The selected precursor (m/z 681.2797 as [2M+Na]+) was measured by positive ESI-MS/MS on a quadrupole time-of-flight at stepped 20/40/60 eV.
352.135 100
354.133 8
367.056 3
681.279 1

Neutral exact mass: 329.1449. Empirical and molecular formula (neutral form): C19H23NO2S. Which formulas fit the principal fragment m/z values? 352.135 C19H23NNaO2S+.
